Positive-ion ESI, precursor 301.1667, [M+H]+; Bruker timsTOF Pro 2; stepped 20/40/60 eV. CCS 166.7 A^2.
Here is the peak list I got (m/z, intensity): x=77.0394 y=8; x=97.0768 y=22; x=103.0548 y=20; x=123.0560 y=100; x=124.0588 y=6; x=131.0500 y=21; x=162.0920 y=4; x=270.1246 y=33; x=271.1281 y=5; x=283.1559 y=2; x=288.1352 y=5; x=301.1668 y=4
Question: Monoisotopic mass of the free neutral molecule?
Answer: 300.1586
Question: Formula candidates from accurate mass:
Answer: C9H20N10S (+0.4 ppm), C8H22ClFN8O (+1.7 ppm), C16H20N4O2 (+2.7 ppm), C8H24N6O4S (+4.8 ppm), C9H17FN10O (+7.8 ppm); 25 CHNOPSFCl formulas within 10 ppm
Question: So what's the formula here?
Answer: C16H20N4O2
Question: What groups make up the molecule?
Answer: amide; benzene ring; pyrazole
Question: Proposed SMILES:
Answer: C(CNC(=O)c1cn(C)nc1C)c1cccc(C(=O)NC)c1
